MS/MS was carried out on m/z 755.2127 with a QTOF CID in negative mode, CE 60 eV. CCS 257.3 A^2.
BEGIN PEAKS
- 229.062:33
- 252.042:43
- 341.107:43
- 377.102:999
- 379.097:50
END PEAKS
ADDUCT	[2M-H]-
FORMULA	C17H19ClN4O4
PRECURSOR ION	C34H37Cl2N8O8-
SMILES	Cn1ccnc(NCC2CN(C(=O)c3cc(O)ccc3Cl)CCO2)c1=O
NAME	3-({[4-(2-chloro-5-hydroxybenzoyl)morpholin-2-yl]methyl}amino)-1-methyl-1,2-dihydropyrazin-2-one
